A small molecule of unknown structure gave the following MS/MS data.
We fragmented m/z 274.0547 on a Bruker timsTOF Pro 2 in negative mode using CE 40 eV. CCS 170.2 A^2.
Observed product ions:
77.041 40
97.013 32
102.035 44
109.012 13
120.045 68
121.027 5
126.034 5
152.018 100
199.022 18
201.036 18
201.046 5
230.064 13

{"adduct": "[M-H]-", "neutral_mass": "275.0616", "neutral_losses": "CO2 (carbon dioxide) to 230.064", "formula": "C14H13NO3S", "rdbe": "9", "smiles": "O=C(O)c1cccc(C(=O)NCCc2ccsc2)c1", "name": "3-{[2-(thiophen-3-yl)ethyl]carbamoyl}benzoic acid"}
